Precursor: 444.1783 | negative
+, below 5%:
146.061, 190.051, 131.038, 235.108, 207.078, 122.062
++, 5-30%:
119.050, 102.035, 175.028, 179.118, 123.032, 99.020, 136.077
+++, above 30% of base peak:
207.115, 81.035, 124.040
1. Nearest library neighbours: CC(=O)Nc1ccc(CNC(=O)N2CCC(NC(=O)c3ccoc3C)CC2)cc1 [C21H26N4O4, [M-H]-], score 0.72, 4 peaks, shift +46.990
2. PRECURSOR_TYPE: [M+HCOO]-
3. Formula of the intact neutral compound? C21H25N3O5
4. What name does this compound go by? N-(1-{2-[(2-methoxyphenyl)formamido]acetyl}piperidin-4-yl)-2-methylfuran-3-carboxamide
5. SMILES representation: COc1ccccc1C(=O)NCC(=O)N1CCC(NC(=O)c2ccoc2C)CC1
6. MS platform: Bruker timsTOF Pro 2
7. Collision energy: 60 eV
8. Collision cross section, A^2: 204.8
